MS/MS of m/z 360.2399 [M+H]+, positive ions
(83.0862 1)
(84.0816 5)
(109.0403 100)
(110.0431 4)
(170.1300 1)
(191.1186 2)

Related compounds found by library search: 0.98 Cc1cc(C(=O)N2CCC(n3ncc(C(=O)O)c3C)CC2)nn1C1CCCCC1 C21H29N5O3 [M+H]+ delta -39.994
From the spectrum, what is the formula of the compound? C19H29N5O2
Q: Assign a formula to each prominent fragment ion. 109.0403 C5H5N2O+; 84.0816 C5H10N+
Moieties: amide, urea, piperidine, pyrazole
Structure, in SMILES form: Cc1cc(C(=O)N2CCCC(N3CCNC3=O)C2)nn1C1CCCCC1
MS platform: Bruker timsTOF Pro 2
Collision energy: 60 eV
Collision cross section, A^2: 189.7
